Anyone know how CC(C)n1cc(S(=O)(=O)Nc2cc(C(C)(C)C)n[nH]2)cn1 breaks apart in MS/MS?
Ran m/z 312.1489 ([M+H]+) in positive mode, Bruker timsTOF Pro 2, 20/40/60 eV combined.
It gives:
strong (>30%): 312.150 [C13H22N5O2S+]
medium (5-30%): 124.088 [C6H10N3+] 138.103 [C7H12N3+] 139.111 150.103 202.065 [C7H12N3O2S+] 246.172 270.103 [C10H16N5O2S+]
CCS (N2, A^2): 181.3
